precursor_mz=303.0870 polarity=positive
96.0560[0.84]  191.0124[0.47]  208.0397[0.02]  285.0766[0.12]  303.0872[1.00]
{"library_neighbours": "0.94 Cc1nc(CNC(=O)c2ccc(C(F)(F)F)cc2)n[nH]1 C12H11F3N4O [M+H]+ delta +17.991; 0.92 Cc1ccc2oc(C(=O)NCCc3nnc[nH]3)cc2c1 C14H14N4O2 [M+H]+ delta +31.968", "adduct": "[M+H]+", "neutral_mass": "302.0791", "candidate_formulas": "C11H17F3O4S (-0.8 ppm), C12H10F4N4O (+2.2 ppm), C16H14O6 (+2.3 ppm), C11H15ClF4N2O (-3.9 ppm), C13H18O6S (-8.9 ppm); 56 CHNOPSFCl formulas within 10 ppm", "formula": "C12H10F4N4O", "fragments": "285.0766 C12H9F4N4+; 191.0124 C8H3F4O+; 96.0560 C4H6N3+", "smiles": "Cc1nc(CNC(=O)c2ccc(F)c(C(F)(F)F)c2)n[nH]1", "name": "4-fluoro-N-[(5-methyl-1H-1,2,4-triazol-3-yl)methyl]-3-(trifluoromethyl)benzamide", "instrument": "Bruker timsTOF Pro 2", "collision_energy": "20 eV", "ccs": "168.8"}
